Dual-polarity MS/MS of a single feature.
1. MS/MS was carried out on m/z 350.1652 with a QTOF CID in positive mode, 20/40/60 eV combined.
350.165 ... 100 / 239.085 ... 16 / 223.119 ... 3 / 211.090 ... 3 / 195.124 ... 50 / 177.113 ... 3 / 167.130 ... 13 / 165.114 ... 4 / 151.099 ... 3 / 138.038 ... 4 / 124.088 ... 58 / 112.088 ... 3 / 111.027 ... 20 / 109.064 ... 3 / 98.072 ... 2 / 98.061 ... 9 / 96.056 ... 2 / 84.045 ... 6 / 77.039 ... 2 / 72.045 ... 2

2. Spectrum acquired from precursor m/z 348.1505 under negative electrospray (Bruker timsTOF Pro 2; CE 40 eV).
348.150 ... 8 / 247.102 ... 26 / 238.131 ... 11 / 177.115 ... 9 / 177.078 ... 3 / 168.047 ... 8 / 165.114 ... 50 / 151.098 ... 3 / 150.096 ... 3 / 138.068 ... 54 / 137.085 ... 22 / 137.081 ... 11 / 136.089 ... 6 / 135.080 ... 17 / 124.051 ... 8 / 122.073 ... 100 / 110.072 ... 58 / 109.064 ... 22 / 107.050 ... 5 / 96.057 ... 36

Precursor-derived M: 349.1579 from 350.1652 as [M+H]+; 349.1578 from 348.1505 as [M-H]-.
Q: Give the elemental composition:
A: C16H23N5O2S
Q: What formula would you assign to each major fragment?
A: from the [M-H]- precursor, 165.114 C8H13N4-, 137.081 C6H9N4-, 124.051 C5H6N3O-, 110.072 C5H8N3-, 96.057 C4H6N3-
Q: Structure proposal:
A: CCc1n[nH]c(C2CN(CC(=O)NCCc3ccsc3)CCO2)n1
Q: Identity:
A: 2-[2-(3-ethyl-1H-1,2,4-triazol-5-yl)morpholin-4-yl]-N-[2-(thiophen-3-yl)ethyl]acetamide
